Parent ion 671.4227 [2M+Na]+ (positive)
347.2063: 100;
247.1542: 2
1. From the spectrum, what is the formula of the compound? C16H28N4O3
2. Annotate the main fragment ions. 347.2063 C16H28N4NaO3+
3. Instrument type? Bruker timsTOF Pro 2
4. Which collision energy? stepped 20/40/60 eV
5. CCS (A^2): 254.9
